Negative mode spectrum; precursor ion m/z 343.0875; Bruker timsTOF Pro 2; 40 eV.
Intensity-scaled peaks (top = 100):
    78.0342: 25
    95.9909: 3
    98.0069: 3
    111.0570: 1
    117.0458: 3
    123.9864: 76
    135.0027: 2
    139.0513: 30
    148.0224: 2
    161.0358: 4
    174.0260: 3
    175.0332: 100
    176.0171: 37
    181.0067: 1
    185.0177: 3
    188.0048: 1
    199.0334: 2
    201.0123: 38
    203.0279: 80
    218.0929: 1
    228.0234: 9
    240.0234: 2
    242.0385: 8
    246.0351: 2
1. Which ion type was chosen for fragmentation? [M-H]-
2. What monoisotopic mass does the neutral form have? 344.0943
3. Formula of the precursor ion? C16H15N4O3S-
4. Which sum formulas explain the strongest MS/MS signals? 242.0385 C12H8N3OS-, 228.0234 C11H6N3OS-, 203.0279 C10H7N2OS-, 201.0123 C10H5N2OS-, 175.0332 C9H7N2S-, 139.0513 C6H7N2O2-, 123.9864 C5H2NOS-, 78.0342 C5H4N-
5. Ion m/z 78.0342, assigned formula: C5H4N-
6. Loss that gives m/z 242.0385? C4H7NO2
7. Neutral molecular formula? C16H16N4O3S
8. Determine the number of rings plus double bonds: 11
9. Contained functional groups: amide, pyridine, thiophene
10. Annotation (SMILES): O=C(CNC(=O)c1sccc1NC(=O)c1ccncc1)NC1CC1
